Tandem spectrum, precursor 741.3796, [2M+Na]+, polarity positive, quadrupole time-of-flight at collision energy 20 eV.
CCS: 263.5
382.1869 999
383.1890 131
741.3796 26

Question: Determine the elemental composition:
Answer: C18H25N5O3
